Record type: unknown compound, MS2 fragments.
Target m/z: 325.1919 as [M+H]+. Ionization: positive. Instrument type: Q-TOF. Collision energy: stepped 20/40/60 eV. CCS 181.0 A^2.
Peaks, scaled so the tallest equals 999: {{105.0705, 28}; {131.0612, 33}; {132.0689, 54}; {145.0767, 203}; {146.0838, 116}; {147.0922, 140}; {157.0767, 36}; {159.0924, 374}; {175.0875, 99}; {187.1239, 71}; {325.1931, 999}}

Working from [M+H]+: M = 325.1919 - 1.0073 = 324.1846 Da.
How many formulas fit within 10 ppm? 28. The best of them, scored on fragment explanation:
C17H25FN2O3 -0.9 ppm, 87%
C20H24N2O2 +2.6 ppm, 90%
C15H25ClN6 +5.2 ppm, 87%
C13H21FN8O +7.4 ppm, 90%
C17H28N2O2S -7.8 ppm, 87%
Candidate C20H24N2O2 preferred (+2.6 ppm, RDBE 10); candidates such as C13H21FN8O achieve the same coverage only with more heteroatom kinds.
Can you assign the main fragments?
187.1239 C12H15N2+, loss of C8H10O2
175.0875 C10H11N2O+, loss of C10H14O
159.0924 C10H11N2+, loss of C10H14O2
147.0922 C9H11N2+, loss of C11H14O2
146.0838 C9H10N2+, loss of C11H15O2
145.0767 C9H9N2+, loss of C11H16O2
132.0689 C8H8N2+, loss of C12H17O2
Suggested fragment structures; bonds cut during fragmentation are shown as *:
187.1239 *CC(*)Cn1c(CC)nc2ccccc21
159.0924 *Cn1c(CC)nc2ccccc21
147.0922 *n1c(CC)nc2ccccc21
146.0838 *n1c(CC)nc2ccccc21
The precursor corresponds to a C20H24N2O2 species with structure CCc1nc2ccccc2n1CC(O)COc1cc(C)ccc1C.
